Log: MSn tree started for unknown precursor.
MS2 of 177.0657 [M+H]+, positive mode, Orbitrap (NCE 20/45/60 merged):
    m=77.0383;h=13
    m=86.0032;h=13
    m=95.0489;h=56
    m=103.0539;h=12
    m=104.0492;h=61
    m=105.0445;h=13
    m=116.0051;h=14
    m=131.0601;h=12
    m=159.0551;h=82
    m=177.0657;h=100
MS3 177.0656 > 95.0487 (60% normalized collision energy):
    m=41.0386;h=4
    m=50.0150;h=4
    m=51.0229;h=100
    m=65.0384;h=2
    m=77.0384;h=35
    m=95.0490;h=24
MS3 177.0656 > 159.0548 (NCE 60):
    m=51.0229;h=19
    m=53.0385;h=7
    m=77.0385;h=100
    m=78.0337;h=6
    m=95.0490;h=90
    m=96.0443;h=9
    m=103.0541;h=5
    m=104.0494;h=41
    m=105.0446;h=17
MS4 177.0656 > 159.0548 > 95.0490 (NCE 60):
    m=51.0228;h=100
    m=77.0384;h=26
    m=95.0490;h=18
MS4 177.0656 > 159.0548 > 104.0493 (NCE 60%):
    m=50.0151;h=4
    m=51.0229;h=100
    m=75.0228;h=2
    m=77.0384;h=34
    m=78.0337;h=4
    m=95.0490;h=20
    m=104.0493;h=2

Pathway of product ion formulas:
C9H9N2O2+ -(H2O)-> C9H7N2O+ -(C2HNO)-> C7H6N+
formula: C9H8N2O2
smiles: C(=O)(O)c1n[nH]c2ccc(C)cc12
